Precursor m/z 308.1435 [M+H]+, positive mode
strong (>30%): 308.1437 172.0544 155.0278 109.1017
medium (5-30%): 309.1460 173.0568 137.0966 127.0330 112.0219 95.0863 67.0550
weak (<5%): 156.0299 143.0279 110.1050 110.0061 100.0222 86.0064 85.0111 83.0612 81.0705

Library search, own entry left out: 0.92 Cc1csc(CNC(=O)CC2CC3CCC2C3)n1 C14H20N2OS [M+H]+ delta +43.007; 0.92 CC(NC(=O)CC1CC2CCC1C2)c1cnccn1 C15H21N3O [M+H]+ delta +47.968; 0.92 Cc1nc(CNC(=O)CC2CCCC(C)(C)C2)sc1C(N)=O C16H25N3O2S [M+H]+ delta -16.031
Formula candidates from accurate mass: C8H21N9S2 (+0.3 ppm), C10H16F3N7O (-2.0 ppm), C15H21N3O2S (+2.5 ppm), C14H26ClNO2S (-3.4 ppm), C10H22ClN7S (+5.3 ppm); 31 CHNOPSFCl formulas within 10 ppm
State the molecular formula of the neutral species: C15H21N3O2S
Which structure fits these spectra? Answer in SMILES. s1c(CNC(=O)CC2CC3CCC2C3)nc(C)c1C(N)=O
Exam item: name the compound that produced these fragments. 2-[(2-{bicyclo[2.2.1]heptan-2-yl}acetamido)methyl]-4-methyl-1,3-thiazole-5-carboxamide
Instrument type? Bruker timsTOF Pro 2
Collision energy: stepped 20/40/60 eV
Collision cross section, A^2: 178.9
